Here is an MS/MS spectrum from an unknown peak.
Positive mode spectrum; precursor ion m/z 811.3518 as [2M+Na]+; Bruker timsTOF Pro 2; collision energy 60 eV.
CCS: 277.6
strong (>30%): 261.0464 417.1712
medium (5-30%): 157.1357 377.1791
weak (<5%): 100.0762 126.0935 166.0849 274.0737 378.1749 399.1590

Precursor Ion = C38H48F4N8NaO6+
Formula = C19H24F2N4O3
Rdbe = 9
Groups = amide; alcohol; tertiary amine; benzene ring; morpholine; pyrazole; aryl fluoride
Smiles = Cc1cc(C(=O)N(C)CC(O)CN2CCOCC2)nn1-c1c(F)cccc1F
